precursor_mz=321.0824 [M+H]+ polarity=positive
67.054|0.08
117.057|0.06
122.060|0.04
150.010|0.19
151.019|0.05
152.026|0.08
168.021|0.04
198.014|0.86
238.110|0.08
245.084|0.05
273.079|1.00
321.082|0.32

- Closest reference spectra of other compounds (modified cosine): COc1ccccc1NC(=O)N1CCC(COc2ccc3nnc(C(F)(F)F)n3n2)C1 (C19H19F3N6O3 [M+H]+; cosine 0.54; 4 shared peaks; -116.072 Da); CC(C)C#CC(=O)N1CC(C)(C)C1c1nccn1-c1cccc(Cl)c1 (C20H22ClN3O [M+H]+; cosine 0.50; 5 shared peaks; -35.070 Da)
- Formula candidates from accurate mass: C16H17ClN2OS (+0.3 ppm), C12H18FN2O3PS (-2.7 ppm), C10H18F2O7S (+3.1 ppm); 36 CHNOPSFCl formulas within 5 ppm
- Formula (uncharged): C16H17ClN2OS
- Assign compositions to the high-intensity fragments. 273.079 C15H14ClN2O+; 245.084 C14H14ClN2+; 238.110 C15H14N2O+
- Unsaturation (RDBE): 9
- Putative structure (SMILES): Clc1cccc(-n2c(SC)nc3c(c2=O)CCCC3)c1C
- Instrument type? Orbitrap ID-X
- Which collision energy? NCE 45%
